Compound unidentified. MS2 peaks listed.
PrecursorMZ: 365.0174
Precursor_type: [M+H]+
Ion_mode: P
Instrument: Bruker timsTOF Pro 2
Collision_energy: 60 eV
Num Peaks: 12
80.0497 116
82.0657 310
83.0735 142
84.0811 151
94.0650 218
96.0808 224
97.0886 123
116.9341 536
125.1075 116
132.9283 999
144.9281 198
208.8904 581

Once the [M+H]+ adduct is accounted for, M = 365.0174 - 1.0073 = 364.0101 Da.
The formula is C12H17BrN2O4S (+2.4 ppm, RDBE 5).
Consistent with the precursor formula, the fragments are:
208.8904 C4H2BrO3S+, loss of C8H16N2O
144.9281 C4H2BrO+, loss of C8H16N2O3S
116.9341 C3H2Br+, loss of C9H16N2O4S
96.0808 C6H10N+, loss of C6H8BrNO4S
94.0650 C6H8N+, loss of C6H10BrNO4S
84.0811 C5H10N+, loss of C7H8BrNO4S; tetrahydropyridinium (piperidine type)
82.0657 C5H8N+, loss of C7H10BrNO4S
The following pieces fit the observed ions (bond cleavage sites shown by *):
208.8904 *S(=O)(=O)c1ccc(Br)o1
144.9281 *c1ccc(Br)o1
96.0808 *C1CCN(C)CC1*
94.0650 *C1CCN(C)CC1*
Pretty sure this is CN1CCC2OCCN(S(=O)(=O)c3ccc(Br)o3)C2C1 - formula checks out as C12H17BrN2O4S.
